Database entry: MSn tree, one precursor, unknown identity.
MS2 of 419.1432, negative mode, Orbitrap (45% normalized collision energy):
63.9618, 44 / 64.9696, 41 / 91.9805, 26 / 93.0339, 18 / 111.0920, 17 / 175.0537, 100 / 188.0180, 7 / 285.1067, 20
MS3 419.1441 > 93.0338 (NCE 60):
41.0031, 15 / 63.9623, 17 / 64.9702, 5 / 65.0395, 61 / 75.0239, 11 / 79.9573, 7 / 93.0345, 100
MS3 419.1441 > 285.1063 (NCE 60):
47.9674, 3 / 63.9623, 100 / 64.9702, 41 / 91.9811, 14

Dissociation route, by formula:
C21H24FN2O4S- -(C15H19FN2O3S)-> C6H5O-
1. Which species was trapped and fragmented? [M-H]-
2. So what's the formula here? C21H25FN2O4S
3. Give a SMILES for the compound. O=C(COc1ccccc1)N1CCC(CNS(=O)(=O)Cc2cccc(F)c2)CC1
